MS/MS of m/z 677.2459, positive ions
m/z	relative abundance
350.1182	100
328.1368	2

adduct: [2M+Na]+
formula: C16H19F2NO4
instrument: Bruker timsTOF Pro 2
collision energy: stepped 20/40/60 eV
ccs: 241.5
